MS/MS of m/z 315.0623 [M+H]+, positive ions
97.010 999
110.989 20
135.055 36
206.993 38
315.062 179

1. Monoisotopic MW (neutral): 314.0548
2. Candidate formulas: C16H14N2OS2 (+0.9 ppm), C9H15ClF4O5 (+1.9 ppm), C14H15ClO6 (-2.2 ppm), C10H11ClF4N4O (-2.3 ppm), C15H19ClOS2 (-5.0 ppm); 41 CHNOPSFCl formulas within 5 ppm
3. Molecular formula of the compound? C16H14N2OS2
4. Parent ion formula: C16H15N2OS2+
5. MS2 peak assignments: 206.993 C10H7OS2+, 135.055 C7H7N2O+, 97.010 C5H5S+
6. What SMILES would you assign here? O=C(c1ccsc1)N(Cc1ccsc1)Cc1ccccn1
7. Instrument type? Orbitrap ID-X
8. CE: NCE 20%
